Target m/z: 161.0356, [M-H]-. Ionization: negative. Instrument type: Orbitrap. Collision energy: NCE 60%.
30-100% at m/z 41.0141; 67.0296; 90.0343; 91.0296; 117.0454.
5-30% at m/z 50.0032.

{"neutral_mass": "162.0429", "formula": "C8H6N2O2", "fragments": "117.0454 C7H5N2-", "smiles": "O=C(O)c1ccc2cncn2c1", "name": "Imidazo[1,5-a]pyridine-6-carboxylic acid"}
